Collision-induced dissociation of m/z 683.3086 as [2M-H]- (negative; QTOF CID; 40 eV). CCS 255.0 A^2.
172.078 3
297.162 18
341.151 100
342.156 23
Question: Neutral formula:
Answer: C19H22N2O4
Question: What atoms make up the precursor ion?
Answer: C38H43N4O8-
Question: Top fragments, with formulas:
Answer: 341.151 C19H21N2O4-; 297.162 C18H21N2O2-
Question: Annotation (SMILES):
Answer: COc1ccc2nc(C)c(C(=O)NC3(C(=O)O)CCCCC3)cc2c1
